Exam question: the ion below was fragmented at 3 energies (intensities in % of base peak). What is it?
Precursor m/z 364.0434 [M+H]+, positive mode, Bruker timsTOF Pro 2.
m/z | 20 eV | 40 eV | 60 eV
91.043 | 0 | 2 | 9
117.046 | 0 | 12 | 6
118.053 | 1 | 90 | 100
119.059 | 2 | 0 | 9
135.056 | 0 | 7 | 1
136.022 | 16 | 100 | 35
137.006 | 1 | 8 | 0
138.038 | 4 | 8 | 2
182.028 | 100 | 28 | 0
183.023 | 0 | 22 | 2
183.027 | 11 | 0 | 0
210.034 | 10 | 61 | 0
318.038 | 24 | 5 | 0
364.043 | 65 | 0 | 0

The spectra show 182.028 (C8H8NO2S+) as the strongest signal at low energy, with 118.053 (C7H6N2+) taking its place at high energy.
FRAGMENTS	318.038 C14H12N3O2S2+, 210.034 C8H8N3O2S+, 182.028 C8H8NO2S+, 136.022 C7H6NS+, 118.053 C7H6N2+, 117.046 C7H5N2+
FORMULA	C15H13N3O4S2
SMILES	c1cc2c(s1)CCN(S(=O)(=O)c1cnc(C)c(C#N)c1)C2C(=O)O
